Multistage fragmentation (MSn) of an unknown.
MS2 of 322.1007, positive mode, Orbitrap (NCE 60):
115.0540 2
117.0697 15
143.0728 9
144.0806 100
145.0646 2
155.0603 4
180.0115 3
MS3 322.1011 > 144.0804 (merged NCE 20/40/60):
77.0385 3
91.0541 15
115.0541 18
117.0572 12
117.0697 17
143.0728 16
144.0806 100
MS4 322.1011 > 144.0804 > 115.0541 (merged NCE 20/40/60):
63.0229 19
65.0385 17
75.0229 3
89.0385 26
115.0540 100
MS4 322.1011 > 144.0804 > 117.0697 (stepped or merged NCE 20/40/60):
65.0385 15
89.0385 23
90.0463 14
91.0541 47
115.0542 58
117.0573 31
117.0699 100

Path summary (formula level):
C18H16N3OS+ -(C8H6N2OS)-> C10H10N+ -(CH3N)-> C9H7+
C18H16N3OS+ -(C8H6N2OS)-> C10H10N+ -(CHN)-> C9H9+
Which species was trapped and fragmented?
[M+H]+
Q: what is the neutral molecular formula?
C18H15N3OS
SMILES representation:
O=C(NCCc1c[nH]c2ccccc12)c1nc2ccccc2s1
